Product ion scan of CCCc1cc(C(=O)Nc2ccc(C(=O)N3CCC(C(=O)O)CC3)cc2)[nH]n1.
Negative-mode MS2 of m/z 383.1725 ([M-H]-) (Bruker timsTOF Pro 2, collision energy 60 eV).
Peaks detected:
s [over 30%]:
128.071 185.106
m [5 to 30%]:
109.074 109.077 116.049 118.030 227.119 229.096
